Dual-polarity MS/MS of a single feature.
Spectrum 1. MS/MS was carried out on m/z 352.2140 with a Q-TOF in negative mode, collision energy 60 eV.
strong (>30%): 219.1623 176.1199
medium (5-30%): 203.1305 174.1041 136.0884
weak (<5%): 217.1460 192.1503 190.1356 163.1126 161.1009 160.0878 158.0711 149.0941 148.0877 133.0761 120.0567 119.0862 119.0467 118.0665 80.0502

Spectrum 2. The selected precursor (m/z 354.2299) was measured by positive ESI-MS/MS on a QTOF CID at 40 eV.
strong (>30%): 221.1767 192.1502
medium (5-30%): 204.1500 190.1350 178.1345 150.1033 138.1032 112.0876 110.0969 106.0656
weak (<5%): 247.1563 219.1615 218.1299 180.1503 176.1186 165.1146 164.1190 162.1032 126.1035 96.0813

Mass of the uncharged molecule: 353.2213 from 352.2140 as [M-H]-; 353.2226 from 354.2299 as [M+H]+.
formula: C20H27N5O
fragments: from the [M-H]- precursor, 219.1623 C12H19N4-; 203.1305 C11H15N4-; 176.1199 C10H14N3-; 174.1041 C10H12N3-; 136.0884 C7H10N3-
smiles: C1(C2CN(C(=O)c3[nH]ccc3C3CC3)CC2c2nc(C(C)C)n[nH]2)CC1
